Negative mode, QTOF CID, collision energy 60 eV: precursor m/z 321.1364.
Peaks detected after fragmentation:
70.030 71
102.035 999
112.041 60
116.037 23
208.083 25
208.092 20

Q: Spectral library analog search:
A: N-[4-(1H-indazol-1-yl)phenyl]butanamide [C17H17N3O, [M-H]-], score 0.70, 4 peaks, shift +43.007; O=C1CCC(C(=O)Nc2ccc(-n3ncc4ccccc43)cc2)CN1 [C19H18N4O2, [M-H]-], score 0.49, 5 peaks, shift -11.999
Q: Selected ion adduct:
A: [M-H]-
Q: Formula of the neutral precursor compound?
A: C18H18N4O2
Q: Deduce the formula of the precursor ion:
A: C18H17N4O2-
Q: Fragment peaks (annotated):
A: 112.041 C5H6NO2-; 102.035 C7H4N-; 70.030 C3H4NO-
Q: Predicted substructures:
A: amide, benzene ring, pyrazole
Q: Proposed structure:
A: NC(=O)CCCC(=O)Nc1ccc(-n2ncc3ccccc32)cc1
